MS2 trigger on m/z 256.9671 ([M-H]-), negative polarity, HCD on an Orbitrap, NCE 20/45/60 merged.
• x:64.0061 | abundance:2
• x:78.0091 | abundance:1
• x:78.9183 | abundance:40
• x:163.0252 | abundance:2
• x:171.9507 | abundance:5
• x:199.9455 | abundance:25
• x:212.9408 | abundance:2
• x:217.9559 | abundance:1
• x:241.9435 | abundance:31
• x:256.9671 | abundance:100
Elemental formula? C7H7BrN4O2
Exercise: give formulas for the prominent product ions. 241.9435 C6H3BrN4O2-, 78.9183 Br-
Diagnostic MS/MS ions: 78.9183 = bromide
Assigned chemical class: Organoheterocyclic compounds > Imidazopyrimidines > Purines and purine derivatives
Annotated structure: Cn1c(=O)c2[nH]c(Br)nc2n(C)c1=O
Assigned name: 8-Bromotheophylline
